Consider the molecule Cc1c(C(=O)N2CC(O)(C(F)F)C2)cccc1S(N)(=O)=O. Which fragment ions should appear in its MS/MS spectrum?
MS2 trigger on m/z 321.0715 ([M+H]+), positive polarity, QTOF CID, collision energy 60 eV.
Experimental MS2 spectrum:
S (above 30% of base peak):
77.039 [C6H5+] 89.039 [C7H5+] 91.055 [C7H7+] 117.034 [C8H5O+]
M (5-30%):
97.011 100.020 103.055 [C8H7+] 104.050 [C7H6N+] 105.034 [C7H5O+] 116.050 [C8H6N+] 118.065 [C8H8N+] 119.049 [C8H7O+] 122.060 130.065 [C9H8N+] 146.060 [C9H8NO+] 153.001
W (below 5%):
123.044 133.029 143.073 [C10H9N+] 180.996 [C8H5O3S+]
